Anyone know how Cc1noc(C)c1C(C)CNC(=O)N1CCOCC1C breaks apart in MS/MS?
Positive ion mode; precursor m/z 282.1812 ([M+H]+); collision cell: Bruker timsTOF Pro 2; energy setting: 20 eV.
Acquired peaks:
70.0297[8] C3H4NO+
72.0455[15] C3H6NO+
102.0922[100] C5H12NO+
128.0713[87] C6H10NO2+
137.1089[3] C8H13N2+
138.0919[8] C8H12NO+
181.0983[46] C9H13N2O2+
282.1823[16] C14H24N3O3+
